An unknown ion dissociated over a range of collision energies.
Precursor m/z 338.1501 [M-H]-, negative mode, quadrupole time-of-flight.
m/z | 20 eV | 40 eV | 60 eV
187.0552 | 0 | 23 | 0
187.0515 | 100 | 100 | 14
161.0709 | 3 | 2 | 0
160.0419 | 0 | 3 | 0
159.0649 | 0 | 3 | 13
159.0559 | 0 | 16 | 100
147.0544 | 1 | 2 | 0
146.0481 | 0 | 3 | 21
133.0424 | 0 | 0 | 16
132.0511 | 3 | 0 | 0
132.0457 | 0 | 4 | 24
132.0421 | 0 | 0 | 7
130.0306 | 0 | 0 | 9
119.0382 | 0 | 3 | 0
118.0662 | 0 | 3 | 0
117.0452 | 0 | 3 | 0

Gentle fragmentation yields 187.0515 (C10H7N2O2-) as the main ion, while stronger fragmentation makes 159.0559 (C9H7N2O-) the main ion.
{"fragments": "187.0515 C10H7N2O2-; 159.0559 C9H7N2O-; 146.0481 C8H6N2O-; 133.0424 C7H5N2O-; 132.0457 C8H6NO-", "formula": "C19H21N3O3", "smiles": "CCCOc1ccccc1NC(=O)Cn1c(C)cc(C)c(C#N)c1=O"}
